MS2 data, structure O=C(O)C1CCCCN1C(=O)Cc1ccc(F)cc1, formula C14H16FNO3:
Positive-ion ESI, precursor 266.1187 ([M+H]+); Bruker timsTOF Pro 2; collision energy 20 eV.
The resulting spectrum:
266.1194 | 7 / 220.1138 | 14 / 130.0868 | 100 / 109.0453 | 20
84.0812 | 37
CCS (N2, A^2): 157.9
